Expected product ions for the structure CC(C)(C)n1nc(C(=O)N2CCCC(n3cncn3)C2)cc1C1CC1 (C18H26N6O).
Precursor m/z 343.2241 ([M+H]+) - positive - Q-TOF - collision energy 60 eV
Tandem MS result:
77.0392:19
84.0814:14
135.0557:100
CCS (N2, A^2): 183.8
